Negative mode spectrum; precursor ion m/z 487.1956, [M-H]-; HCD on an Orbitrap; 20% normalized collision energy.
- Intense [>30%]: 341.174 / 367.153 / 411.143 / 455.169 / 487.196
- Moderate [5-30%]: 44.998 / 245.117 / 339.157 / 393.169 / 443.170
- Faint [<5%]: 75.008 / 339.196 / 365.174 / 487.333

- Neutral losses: CH4O (methanol) to 455.169
- Top-ranked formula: C26H32O9
- Connectivity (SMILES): C=C1CC2C3(C)C(=C(O)C(=O)C2(C)C2(C(=O)OC)C(=O)C(C)OC(=O)C12C)C(C)(C)C(=O)CC3O
